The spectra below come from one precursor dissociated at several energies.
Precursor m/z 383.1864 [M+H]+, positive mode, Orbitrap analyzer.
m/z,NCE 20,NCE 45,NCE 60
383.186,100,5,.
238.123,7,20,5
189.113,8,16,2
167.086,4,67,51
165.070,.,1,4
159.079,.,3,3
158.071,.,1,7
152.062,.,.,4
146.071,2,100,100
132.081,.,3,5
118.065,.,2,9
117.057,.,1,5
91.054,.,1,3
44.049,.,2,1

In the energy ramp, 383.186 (C24H23N4O+) starts as the base peak and 146.071 (C8H8N3+) ends as it.
Q: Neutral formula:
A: C24H22N4O
Q: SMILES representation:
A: O=C(NCCn1cc(-c2cccnc2)cn1)C(c1ccccc1)c1ccccc1
